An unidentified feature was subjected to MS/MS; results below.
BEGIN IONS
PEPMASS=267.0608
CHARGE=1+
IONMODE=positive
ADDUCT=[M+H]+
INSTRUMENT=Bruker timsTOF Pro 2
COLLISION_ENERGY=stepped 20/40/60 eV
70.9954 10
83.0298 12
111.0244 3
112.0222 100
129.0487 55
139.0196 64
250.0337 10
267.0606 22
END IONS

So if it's [M+H]+, the molecule itself is 267.0608 - 1.0073 = 266.0535 Da.
Entry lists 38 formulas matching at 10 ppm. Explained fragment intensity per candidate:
C9H12F2N2O3S -0.5 ppm, 100%
C12H11FN2O2S +3.7 ppm, 100%
C9H9F3N2O4 +7.8 ppm, 100%
No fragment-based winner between C12H11FN2O2S and C9H9F3N2O4; C12H11FN2O2S is assigned (+3.7 ppm, RDBE 8).
Which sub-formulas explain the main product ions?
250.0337 C12H9FNO2S+, loss of ammonia (H3N)
139.0196 C7H4FO2+, loss of C5H8N2S
111.0244 C6H4FO+, loss of C6H8N2OS
83.0298 C5H4F+, loss of C7H8N2O2S
Substructure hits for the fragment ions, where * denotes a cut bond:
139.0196 *C(=O)c1c(O)cccc1F
111.0244 *c1c(O)cccc1F
Everything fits 2-fluoro-6-hydroxy-N-[(2-methyl-1,3-thiazol-4-yl)methyl]benzamide, C12H11FN2O2S, SMILES s1cc(CNC(=O)c2c(O)cccc2F)nc1C.
